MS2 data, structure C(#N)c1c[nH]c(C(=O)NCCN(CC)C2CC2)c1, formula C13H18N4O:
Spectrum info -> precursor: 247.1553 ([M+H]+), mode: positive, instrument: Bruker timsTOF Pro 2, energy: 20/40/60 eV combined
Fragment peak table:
{64.0186 (3%), 86.0967 (14%), 91.0293 (19%), 119.0244 (51%), 162.0667 (100%), 247.1559 (13%)}
CCS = 162.5
